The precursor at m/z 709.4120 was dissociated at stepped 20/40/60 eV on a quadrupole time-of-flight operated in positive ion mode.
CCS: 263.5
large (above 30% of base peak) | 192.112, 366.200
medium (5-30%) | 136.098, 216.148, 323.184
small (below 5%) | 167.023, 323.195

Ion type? [2M+Na]+. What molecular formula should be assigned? C17H25N7O. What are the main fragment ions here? 366.200 C17H25N7NaO+, 136.098 C6H13N2Na+. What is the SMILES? CCC(Nc1nnnn1-c1ccccc1)C(=O)N1CCC(CNC)C1.
